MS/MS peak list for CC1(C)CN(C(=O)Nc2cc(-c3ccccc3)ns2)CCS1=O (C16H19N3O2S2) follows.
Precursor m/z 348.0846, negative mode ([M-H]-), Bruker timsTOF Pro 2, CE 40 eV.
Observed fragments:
73.000 37 C2H3NS-
113.032 3 C5H7NS-
128.054 77 C6H10NS-
175.034 100 C9H7N2S-
Ion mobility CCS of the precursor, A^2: 187.2
